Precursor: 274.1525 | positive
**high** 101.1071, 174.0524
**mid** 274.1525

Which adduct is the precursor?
[M+H]+
Elemental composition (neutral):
C13H18F3N3
Can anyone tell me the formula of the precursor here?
C13H19F3N3+
Can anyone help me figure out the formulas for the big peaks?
174.0524 C8H7F3N+; 101.1071 C5H13N2+
How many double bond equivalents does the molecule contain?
5
Top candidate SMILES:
CN1CCN(Cc2ccc(N)cc2C(F)(F)F)CC1
Which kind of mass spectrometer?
Orbitrap ID-X
Collision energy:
NCE 20
